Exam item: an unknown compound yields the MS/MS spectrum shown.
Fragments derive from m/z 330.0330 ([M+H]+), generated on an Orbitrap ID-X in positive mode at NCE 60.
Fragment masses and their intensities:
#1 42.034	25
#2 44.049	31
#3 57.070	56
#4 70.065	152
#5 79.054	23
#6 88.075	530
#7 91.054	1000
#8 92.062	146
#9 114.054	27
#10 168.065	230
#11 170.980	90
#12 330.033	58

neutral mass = 329.0263
precursor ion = C13H17BrNO4+
fragments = 168.065 C8H10NO3+, 91.054 C7H7+, 88.075 C4H10NO+
diagnostic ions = 57.070 = butyl cation
formula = C13H16BrNO4
rdbe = 6
groups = lactone; amide; morpholine
smiles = O=C1OC2C(Br)C3CC2C1C3C(=O)N1CCOCC1
name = 2-bromo-9-(4-morpholinylcarbonyl)-4-oxatricyclo[4.2.1.0~3,7~]nonan-5-one
